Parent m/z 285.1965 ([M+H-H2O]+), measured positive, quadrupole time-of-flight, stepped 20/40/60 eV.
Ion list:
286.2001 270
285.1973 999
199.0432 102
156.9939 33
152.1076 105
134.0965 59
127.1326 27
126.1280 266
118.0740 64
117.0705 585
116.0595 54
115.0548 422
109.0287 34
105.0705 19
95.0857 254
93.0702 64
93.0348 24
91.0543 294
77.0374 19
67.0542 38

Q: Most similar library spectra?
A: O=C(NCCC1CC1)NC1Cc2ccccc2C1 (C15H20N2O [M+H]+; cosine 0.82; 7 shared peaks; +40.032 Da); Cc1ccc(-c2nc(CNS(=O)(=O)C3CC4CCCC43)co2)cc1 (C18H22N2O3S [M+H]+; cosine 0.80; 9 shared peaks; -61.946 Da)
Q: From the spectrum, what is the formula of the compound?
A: C18H26N2O2
Q: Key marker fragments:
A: 91.0543 = benzyl/tropylium
Q: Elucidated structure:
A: CN(CC1CCCCC1O)C(=O)NCC1Cc2ccccc21
